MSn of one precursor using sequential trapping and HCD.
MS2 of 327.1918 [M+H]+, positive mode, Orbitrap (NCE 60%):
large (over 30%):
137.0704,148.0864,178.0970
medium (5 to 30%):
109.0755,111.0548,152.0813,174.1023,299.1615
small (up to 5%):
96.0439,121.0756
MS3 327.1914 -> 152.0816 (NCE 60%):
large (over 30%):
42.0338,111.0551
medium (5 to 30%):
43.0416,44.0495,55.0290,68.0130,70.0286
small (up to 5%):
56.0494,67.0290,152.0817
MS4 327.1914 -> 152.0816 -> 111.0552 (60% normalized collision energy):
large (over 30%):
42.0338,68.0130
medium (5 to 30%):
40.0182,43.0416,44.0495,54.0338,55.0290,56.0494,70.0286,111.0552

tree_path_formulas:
C17H23N6O+ -(C10H13N3)-> C7H10N3O+ -(C2H3N)-> C5H7N2O+
1. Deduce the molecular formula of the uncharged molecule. C17H22N6O
2. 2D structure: C1CN(c2cc(C3CCC3)ncn2)CCN1c1cc(OC)ncn1
3. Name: 4-cyclobutyl-6-[4-(6-methoxypyrimidin-4-yl)piperazin-1-yl]pyrimidine
